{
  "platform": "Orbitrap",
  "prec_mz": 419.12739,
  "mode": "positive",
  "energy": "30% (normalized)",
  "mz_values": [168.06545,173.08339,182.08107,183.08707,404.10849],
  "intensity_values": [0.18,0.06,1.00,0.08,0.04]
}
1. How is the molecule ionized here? [M+H]+
2. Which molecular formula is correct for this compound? C20H22N2O6S
3. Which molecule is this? 4-(3,5-DIMETHYL-1,2-OXAZOL-4-YL)-N-(3,4,5-TRIMETHOXYPHENYL)BENZENE-1-SULFONAMIDE
4. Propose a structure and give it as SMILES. c1c(NS(=O)(=O)c2ccc(-c3c(C)noc3C)cc2)cc(OC)c(OC)c1OC
